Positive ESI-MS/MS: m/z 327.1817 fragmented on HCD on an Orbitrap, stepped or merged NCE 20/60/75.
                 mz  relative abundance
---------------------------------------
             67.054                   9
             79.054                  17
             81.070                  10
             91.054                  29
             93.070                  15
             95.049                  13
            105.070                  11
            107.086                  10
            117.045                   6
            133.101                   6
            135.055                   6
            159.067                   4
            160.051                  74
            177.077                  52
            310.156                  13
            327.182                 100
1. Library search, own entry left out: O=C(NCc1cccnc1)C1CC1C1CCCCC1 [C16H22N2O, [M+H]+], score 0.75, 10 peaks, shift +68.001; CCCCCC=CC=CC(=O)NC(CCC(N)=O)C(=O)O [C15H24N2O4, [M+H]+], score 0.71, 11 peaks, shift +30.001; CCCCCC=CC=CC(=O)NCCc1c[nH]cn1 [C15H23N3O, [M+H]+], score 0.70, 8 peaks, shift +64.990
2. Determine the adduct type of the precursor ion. [M+H]+
3. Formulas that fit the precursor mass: C9H24FN8O2P (+0.1 ppm), C18H22N4O2 (+0.5 ppm), C10H26N6O4S (+2.5 ppm), C16H27N2O3P (-4.6 ppm); 16 CHNOPSFCl formulas within 5 ppm
4. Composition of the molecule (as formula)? C18H22N4O2
5. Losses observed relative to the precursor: H3N (ammonia) to 310.156
6. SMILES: NC(=O)c1cnc2[nH]ccc2c1NC1C2CC3CC1CC(O)(C3)C2
7. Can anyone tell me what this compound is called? Peficitinib
